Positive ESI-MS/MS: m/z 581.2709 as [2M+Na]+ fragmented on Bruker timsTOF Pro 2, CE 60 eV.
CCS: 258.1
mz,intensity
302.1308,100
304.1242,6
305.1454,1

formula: C14H21N3OS
